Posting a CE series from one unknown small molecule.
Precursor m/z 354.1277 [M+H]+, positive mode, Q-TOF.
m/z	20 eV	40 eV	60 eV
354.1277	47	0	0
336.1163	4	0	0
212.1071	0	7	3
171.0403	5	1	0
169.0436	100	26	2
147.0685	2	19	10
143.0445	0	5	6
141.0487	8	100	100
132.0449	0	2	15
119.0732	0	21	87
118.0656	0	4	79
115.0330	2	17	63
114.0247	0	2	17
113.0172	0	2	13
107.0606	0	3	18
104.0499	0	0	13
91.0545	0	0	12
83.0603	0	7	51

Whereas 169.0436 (C7H9N2OS+) is the most intense fragment under gentle conditions, 141.0487 (C6H9N2S+) prevails under harsh ones.
Fragments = 169.0436 C7H9N2OS+; 147.0685 C9H9NO+; 141.0487 C6H9N2S+; 132.0449 C8H6NO+; 119.0732 C8H9N+; 118.0656 C8H8N+; 115.0330 C4H7N2S+; 114.0247 C4H6N2S+
Formula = C19H19N3O2S
Smiles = CC(Sc1nccn1C)C(=O)Nc1ccc(Oc2ccccc2)cc1
Name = 2-[(1-methyl-1H-imidazol-2-yl)sulfanyl]-N-(4-phenoxyphenyl)propanamide
